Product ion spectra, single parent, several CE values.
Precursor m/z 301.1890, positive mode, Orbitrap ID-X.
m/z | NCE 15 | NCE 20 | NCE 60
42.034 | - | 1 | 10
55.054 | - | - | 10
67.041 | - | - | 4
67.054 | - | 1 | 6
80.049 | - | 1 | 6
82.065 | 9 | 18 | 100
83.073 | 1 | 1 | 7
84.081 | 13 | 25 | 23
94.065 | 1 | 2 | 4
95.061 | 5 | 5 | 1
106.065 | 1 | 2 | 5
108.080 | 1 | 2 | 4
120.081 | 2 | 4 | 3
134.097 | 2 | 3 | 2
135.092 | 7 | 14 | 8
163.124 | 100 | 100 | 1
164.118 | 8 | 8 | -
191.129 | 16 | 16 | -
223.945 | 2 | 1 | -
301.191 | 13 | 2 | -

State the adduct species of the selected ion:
[M+H]+
Assign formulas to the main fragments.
191.129 C10H15N4+, 135.092 C8H11N2+, 84.081 C5H10N+, 82.065 C5H8N+, 55.054 C4H7+, 42.034 C2H4N+
Q: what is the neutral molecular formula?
C14H20N8
Structure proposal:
c1c(C2CC2)nnn1C1CCN(Cc2nnnn2C2CC2)C1
